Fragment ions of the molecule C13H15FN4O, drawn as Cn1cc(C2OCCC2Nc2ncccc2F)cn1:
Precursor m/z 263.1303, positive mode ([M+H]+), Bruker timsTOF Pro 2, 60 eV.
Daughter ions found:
|mass|I|Ion|
|:-:|:-:|:-:|
|76.0187|259|C5H2N+|
|77.0390|194||
|80.0498|199|C5H6N+|
|94.0655|119||
|95.0611|999||
|96.0253|725|C5H3FN+|
|105.0456|198||
|107.0612|127||
|113.0518|162|C5H6FN2+|
|118.0533|305||
|125.0510|112|C6H6FN2+|
|188.0635|174|C10H7FN3+|
